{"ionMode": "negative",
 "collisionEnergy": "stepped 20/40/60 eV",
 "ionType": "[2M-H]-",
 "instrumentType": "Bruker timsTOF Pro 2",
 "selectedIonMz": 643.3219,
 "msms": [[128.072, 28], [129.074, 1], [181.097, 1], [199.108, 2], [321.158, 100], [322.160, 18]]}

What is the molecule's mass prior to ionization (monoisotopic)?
322.1641
Which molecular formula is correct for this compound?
C15H22N4O4
Can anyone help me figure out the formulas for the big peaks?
128.072 C6H10NO2-
Substructures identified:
carboxylic acid; amide; piperidine; pyrazole
Please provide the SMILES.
CC(C(=O)N(C)CC(=O)N1CCC(C(=O)O)CC1)n1cccn1
